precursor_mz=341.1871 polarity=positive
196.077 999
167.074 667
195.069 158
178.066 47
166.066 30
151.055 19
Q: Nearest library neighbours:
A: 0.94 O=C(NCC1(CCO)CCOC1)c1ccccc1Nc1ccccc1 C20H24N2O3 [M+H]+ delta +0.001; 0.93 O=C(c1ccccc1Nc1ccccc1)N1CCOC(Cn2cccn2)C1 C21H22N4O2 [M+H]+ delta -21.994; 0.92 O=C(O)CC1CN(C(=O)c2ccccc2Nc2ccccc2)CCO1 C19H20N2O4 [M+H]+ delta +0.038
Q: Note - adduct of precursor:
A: [M+H]+
Q: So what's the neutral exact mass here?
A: 340.1787
Q: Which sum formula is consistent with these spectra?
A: C20H24N2O3
Q: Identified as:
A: N-[(4-methoxyoxan-4-yl)methyl]-2-(phenylamino)benzamide
Q: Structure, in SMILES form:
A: COC1(CNC(=O)c2ccccc2Nc2ccccc2)CCOCC1
Q: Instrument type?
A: Bruker timsTOF Pro 2
Q: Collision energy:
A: 60 eV
Q: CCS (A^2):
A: 181.6
